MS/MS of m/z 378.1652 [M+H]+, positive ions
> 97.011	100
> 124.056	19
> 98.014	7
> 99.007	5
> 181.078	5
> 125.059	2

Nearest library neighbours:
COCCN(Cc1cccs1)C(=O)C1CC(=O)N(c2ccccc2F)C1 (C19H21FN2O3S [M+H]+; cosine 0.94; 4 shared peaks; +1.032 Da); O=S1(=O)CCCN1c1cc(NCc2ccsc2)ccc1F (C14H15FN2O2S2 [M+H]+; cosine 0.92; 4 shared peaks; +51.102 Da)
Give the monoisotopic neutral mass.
377.1573
Which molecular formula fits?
C19H24FN3O2S
Elemental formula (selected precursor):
C19H25FN3O2S+
Molecular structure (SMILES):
CC(C)(C)N(CC(=O)NCc1cccs1)CC(=O)Nc1ccc(F)cc1
MS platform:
Bruker timsTOF Pro 2
Which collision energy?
40 eV
Collision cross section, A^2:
192.9
